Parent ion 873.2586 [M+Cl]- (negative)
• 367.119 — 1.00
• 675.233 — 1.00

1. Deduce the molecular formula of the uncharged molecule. C39H50O20
2. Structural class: Flavonoids
3. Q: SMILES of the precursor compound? COc1ccc(-c2oc3c(CC=C(C)C)c(OC4OC(CO)C(O)C(O)C4O)cc(O)c3c(=O)c2OC2OC(C)C(O)C(OC3OC(CO)C(O)C(O)C3O)C2O)cc1
4. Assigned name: Epimedin A1
5. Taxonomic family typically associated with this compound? Berberidaceae
6. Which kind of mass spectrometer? Orbitrap ID-X
7. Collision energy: NCE 20
